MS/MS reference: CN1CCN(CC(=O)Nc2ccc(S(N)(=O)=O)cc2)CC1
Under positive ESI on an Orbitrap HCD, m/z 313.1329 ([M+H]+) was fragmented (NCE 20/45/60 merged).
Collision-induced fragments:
peak_mz = 42.0337 58.0648 70.0648 98.0835 113.1069 313.1329
RelativeIntensity = 5 2 100 9 68 97
ann = [C2H4N+] [C3H8N+] [C4H8N+] [C5H10N2+] [C6H13N2+] [C13H21N4O3S+]
